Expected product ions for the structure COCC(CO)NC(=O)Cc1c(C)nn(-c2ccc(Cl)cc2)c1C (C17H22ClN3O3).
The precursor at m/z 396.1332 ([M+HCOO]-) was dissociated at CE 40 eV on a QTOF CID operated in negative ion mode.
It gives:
350.1264: 25.9 <C17H21ClN3O3->
318.0999: 17.2 <C16H17ClN3O2->
316.0843: 7.5 <C16H15ClN3O2->
288.0893: 100.0 <C15H15ClN3O->
270.0794: 14.7 <C15H13ClN3->
245.0495: 17.8 <C13H10ClN2O->
219.0697: 32.5 <C12H12ClN2->
178.0416: 15.2
176.0277: 24.5 <C10H7ClN->
98.0247: 77.4 <C4H4NO2->
CCS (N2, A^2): 197.9
